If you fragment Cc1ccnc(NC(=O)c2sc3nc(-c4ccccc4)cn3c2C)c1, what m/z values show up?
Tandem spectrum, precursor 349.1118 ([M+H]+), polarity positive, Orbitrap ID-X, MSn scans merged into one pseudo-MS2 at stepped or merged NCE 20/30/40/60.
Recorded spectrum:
dominant (>30%) | 215.0638 [C12H11N2S+] 349.1114 [C19H17N4OS+]
intermediate (5-30%) | 91.0541 103.0541 110.0599 135.0552 [C7H7N2O+] 143.0602 241.0430 [C13H9N2OS+]
